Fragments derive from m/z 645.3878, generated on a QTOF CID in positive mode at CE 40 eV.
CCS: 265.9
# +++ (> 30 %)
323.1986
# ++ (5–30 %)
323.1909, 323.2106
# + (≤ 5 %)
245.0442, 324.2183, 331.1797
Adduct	[2M+H]+
Formula	C18H22N6
Fragments	323.1986 C18H23N6+
